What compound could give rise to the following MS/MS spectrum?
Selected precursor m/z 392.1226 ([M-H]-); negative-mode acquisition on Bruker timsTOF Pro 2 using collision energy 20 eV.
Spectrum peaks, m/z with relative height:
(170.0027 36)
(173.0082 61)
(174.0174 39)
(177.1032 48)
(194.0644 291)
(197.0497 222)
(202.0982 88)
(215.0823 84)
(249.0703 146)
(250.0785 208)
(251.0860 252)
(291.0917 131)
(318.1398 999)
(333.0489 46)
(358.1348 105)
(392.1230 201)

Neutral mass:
393.1293
Determine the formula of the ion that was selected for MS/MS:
C17H22N5O2S2-
Which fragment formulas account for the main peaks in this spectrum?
251.0860 C12H15N2O2S-; 249.0703 C12H13N2O2S-; 177.1032 C10H13N2O-
Suggest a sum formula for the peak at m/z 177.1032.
C10H13N2O-
Lost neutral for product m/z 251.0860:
C5H7N3S
MolecularFormula:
C17H23N5O2S2
Anyone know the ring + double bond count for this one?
9
Which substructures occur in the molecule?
amide; aniline nitrogen; thioether; benzene ring
Common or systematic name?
N-{[(2,6-dimethylphenyl)carbamoyl]methyl}-2-({5-[(propan-2-yl)amino]-1,3,4-thiadiazol-2-yl}sulfanyl)acetamide
Identify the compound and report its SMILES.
Cc1cccc(C)c1NC(=O)CNC(=O)CSc1nnc(NC(C)C)s1
